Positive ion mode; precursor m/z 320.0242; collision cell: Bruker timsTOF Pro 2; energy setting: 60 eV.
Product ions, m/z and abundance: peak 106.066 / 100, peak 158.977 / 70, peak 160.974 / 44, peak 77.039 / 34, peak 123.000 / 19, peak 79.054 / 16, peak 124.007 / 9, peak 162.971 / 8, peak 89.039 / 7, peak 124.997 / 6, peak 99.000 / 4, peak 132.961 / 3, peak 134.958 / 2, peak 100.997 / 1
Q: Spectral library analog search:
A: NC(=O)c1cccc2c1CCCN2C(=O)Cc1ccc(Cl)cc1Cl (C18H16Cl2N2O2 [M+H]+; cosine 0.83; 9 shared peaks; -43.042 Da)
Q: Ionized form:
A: [M+H-NH3]+
Q: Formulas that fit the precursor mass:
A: C16H14Cl2N2O2 (+0.7 ppm), C10H8F4N6OS (+5.4 ppm), C9H10ClF5N4O2 (+6.6 ppm); 125 CHNOPSFCl formulas within 10 ppm
Q: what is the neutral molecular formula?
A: C16H14Cl2N2O2
Q: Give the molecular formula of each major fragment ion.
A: 158.977 C7H5Cl2+, 106.066 C7H8N+, 77.039 C6H5+
Q: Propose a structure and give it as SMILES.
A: NC(=O)CN(C(=O)Cc1c(Cl)cccc1Cl)c1ccccc1
